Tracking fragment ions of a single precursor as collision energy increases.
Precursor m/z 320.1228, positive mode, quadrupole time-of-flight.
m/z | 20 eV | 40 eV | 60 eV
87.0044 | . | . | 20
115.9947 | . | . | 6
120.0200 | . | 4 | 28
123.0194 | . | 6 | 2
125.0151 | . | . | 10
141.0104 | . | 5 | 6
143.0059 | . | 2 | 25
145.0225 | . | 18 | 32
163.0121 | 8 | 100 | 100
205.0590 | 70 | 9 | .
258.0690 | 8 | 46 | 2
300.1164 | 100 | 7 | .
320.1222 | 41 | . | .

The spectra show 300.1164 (C13H16F2N3O3+) as the strongest signal at low energy, with 163.0121 (C5H2F3N2O+) taking its place at high energy.
{"adduct": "[M+H]+", "fragments": "300.1164 C13H16F2N3O3+; 258.0690 C10H10F2N3O3+; 205.0590 C8H8F3N2O+; 163.0121 C5H2F3N2O+", "formula": "C13H16F3N3O3", "smiles": "C(F)(F)(F)c1c(C(=O)N2CCC(C(=O)O)C2)cnn1C(C)C"}
